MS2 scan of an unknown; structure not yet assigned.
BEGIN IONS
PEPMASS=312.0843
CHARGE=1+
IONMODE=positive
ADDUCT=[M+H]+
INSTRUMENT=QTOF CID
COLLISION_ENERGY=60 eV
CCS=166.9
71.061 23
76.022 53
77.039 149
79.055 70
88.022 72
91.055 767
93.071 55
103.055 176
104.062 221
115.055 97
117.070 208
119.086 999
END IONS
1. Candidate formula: C13H17N3O2S2
2. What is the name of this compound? 5-[(2,5-dimethylphenyl)methanesulfonyl]-N,N-dimethyl-1,3,4-thiadiazol-2-amine
3. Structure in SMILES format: Cc1ccc(C)c(CS(=O)(=O)c2nnc(N(C)C)s2)c1
